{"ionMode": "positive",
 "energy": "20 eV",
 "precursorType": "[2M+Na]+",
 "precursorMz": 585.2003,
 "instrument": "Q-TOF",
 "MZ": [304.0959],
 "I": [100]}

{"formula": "C17H15NO3"}
